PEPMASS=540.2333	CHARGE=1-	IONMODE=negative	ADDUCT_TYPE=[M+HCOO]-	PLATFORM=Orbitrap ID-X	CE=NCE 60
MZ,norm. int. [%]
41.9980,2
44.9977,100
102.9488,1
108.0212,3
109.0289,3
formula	C25H32F3N3O4
class	Organoheterocyclic compounds > Indoles and derivatives > Indolecarboxylic acids and derivatives
smiles	CC(Cc1cc2c(c(C(N)=O)c1)N(CCCO)CC2)NCCOc1ccccc1OCC(F)(F)F
name	Silodosin
